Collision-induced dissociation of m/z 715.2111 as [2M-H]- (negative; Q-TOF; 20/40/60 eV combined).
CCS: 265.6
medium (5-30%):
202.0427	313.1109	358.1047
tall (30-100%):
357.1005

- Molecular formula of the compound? C19H19ClN2O3
- Give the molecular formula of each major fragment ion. 357.1005 C19H18ClN2O3-, 313.1109 C18H18ClN2O-, 202.0427 C12H9ClN-
- Detected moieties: carboxylic acid; amide; benzene ring; pyridine; piperidine; aryl chloride
- Predicted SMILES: O=C(O)C1CCN(C(=O)c2cc(C3CC3)nc3ccc(Cl)cc23)CC1
- Putative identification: 1-(6-chloro-2-cyclopropylquinoline-4-carbonyl)piperidine-4-carboxylic acid
